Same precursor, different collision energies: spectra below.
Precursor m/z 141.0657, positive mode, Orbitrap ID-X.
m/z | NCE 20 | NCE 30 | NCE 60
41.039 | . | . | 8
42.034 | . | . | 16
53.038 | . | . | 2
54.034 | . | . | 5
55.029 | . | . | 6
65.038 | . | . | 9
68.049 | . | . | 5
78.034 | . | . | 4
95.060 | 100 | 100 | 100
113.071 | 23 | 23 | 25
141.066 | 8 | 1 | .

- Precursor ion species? [M+H]+
- Label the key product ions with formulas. 113.071 C5H9N2O+, 95.060 C5H7N2+
- Which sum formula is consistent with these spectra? C6H8N2O2
- Connectivity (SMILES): Cc1cc(CC(=O)O)n[nH]1
- Which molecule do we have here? 2-(5-methyl-1H-pyrazol-3-yl)acetic acid
